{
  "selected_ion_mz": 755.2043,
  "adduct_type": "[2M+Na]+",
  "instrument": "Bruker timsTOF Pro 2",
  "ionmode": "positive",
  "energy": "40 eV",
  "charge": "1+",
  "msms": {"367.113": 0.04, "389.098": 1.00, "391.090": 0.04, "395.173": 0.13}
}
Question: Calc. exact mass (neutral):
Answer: 366.1072
Question: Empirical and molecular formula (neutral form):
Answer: C17H22N2O3S2
